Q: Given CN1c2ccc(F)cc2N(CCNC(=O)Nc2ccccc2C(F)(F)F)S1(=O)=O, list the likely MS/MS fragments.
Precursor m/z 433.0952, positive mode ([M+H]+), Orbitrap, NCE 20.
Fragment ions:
142.0462,11 "C7H6F2N+"
153.0821,12 "C8H10FN2+"
162.0525,100 "C7H7F3N+"
165.0822,8 "C9H10FN2+"
192.0931,13 "C10H11FN3+"
208.0882,26 "C10H11FN3O+"
246.0708,10 "C9H13FN3O2S+"
272.0499,2 "C10H11FN3O3S+"
